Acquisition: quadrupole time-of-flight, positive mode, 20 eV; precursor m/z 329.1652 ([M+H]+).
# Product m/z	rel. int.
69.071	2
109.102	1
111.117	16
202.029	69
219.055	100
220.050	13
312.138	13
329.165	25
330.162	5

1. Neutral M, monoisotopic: 328.1569
2. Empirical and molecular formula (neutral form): C14H24N4O3S
3. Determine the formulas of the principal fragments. 312.138 C14H22N3O3S+, 111.117 C8H15+
4. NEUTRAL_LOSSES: H3N (ammonia) to 312.138
5. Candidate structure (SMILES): C(C(=O)N(C)C(C)C1CCCCC1)n1cc(S(N)(=O)=O)cn1
6. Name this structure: N-(1-cyclohexylethyl)-N-methyl-2-(4-sulfamoyl-1H-pyrazol-1-yl)acetamide
